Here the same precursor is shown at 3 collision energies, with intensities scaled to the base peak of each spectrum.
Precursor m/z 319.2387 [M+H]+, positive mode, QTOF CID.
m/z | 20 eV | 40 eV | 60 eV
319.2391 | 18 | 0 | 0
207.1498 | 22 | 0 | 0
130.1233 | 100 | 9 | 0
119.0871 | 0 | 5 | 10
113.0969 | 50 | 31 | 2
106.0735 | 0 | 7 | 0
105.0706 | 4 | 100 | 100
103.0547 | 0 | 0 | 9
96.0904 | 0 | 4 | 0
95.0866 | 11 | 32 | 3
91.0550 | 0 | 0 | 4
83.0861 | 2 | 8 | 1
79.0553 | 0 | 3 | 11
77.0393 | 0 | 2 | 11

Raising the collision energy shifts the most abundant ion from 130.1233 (C7H16NO+) to 105.0706 (C8H9+).
1. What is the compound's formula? C19H30N2O2
2. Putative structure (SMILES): CCC1CC(NC(=O)NCc2ccccc2CC(C)C)CCO1
